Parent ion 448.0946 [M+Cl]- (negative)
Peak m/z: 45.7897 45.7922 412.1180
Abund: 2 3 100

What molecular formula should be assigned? C20H20ClN5O3. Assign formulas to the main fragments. 412.1180 C20H19ClN5O3-. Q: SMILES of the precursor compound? Clc1ccccc1C(C)N1CCN(c2cc3nc[nH]c(=O)c3cc2[N+](=O)[O-])CC1. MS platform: Orbitrap ID-X. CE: NCE 15%.
